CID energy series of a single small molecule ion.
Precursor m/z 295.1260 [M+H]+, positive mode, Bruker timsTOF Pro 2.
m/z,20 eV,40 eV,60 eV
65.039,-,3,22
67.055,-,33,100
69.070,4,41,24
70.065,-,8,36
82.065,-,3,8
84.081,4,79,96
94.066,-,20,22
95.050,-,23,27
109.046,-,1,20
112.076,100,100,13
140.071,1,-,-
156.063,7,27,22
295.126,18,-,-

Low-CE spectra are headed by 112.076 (C6H10NO+); high-CE spectra are headed by 67.055 (C5H7+).
Fragments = 156.063 C8H8F2N+; 112.076 C6H10NO+; 95.050 C6H7O+; 94.066 C6H8N+; 84.081 C5H10N+; 70.065 C4H8N+; 69.070 C5H9+; 67.055 C5H7+
Formula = C15H16F2N2O2
Smiles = O=C1CCCCC(C(=O)N2CCc3c(F)ccc(F)c32)N1
